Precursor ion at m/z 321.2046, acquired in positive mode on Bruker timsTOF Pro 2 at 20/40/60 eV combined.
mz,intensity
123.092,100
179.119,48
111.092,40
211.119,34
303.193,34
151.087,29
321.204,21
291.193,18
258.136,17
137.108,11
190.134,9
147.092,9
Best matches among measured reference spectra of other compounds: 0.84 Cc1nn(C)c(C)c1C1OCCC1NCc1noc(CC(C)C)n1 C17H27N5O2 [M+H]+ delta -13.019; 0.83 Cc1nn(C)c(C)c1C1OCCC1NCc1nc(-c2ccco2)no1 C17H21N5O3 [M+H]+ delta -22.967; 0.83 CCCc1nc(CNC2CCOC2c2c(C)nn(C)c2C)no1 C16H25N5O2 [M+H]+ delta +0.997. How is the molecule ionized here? [M+H]+. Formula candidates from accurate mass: C13H29N4O3P (-1.3 ppm), C15H24N6O2 (+3.9 ppm), C10H22F2N10 (-7.4 ppm); 18 CHNOPSFCl formulas within 10 ppm. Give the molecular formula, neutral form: C15H24N6O2. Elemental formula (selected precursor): C15H25N6O2+. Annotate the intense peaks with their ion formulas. 179.119 C10H15N2O+; 123.092 C7H11N2+; 111.092 C6H11N2+. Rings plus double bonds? 7. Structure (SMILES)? Cc1nn(C)c(C)c1C1OCCC1NCc1nc(N(C)C)no1.
